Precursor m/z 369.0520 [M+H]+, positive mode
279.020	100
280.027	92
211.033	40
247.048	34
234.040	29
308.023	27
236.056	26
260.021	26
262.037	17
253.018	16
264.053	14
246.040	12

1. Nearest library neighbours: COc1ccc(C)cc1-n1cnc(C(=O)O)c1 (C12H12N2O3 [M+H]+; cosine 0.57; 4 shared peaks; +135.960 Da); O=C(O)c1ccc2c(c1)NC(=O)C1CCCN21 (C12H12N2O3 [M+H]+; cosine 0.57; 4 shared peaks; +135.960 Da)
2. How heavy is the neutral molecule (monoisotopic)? 368.0442
3. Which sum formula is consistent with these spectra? C16H11F3N2O3S
4. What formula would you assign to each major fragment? 308.023 C14H7F3N2OS+; 247.048 C13H6F3N2+
5. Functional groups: carboxylic acid; methoxy; nitrile; thioether; benzene ring; pyridine; trifluoromethyl
6. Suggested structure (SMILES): COc1ccc(-c2cc(C(F)(F)F)c(C#N)c(SCC(=O)O)n2)cc1
7. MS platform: Bruker timsTOF Pro 2
8. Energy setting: 60 eV
9. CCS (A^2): 179.4
